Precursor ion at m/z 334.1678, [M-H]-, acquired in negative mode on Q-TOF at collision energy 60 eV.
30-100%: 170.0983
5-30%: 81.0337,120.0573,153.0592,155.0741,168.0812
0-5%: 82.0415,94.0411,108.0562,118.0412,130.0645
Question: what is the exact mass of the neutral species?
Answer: 335.1746
Question: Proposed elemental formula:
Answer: C19H21N5O
Question: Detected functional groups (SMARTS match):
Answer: amide, benzene ring, pyridine
Question: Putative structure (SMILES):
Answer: CC(C)c1cc(C(=O)NC2CCc3ncnn3C2)c2ccccc2n1
Question: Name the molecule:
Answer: 2-(propan-2-yl)-N-{5H,6H,7H,8H-[1,2,4]triazolo[1,5-a]pyridin-6-yl}quinoline-4-carboxamide
